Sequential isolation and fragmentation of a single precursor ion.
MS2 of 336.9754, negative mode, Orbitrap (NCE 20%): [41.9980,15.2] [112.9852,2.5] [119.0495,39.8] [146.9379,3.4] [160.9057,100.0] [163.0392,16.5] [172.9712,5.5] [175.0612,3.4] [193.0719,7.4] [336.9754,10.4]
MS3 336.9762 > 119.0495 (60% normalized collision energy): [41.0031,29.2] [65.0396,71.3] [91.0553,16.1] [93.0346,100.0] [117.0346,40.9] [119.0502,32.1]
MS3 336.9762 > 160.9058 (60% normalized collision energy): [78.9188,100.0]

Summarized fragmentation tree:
C12H10BrN4OS- -(C8H8N4O)-> C4H2BrS-
1. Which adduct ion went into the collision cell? [M-H]-
2. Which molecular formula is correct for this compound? C12H11BrN4OS
3. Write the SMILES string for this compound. O=C(NC1CN(c2cnccn2)C1)c1cc(Br)cs1
